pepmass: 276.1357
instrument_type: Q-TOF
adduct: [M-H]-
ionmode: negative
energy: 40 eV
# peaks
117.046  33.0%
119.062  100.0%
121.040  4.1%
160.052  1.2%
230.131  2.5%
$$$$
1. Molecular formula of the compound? C14H19N3O3
2. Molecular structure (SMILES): CC(C)CC(NC(=O)c1ccnc2c1CCN2)C(=O)O
